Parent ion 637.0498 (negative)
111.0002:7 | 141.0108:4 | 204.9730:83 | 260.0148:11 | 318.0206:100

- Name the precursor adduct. [2M-H]-
- Provide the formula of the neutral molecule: C12H14ClNO5S
- Structure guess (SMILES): C(C=C)N(CC(=O)O)S(=O)(=O)c1ccc(OC)c(Cl)c1
- Which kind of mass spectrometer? Bruker timsTOF Pro 2
- Collision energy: 20/40/60 eV combined
- Collision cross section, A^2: 226.0
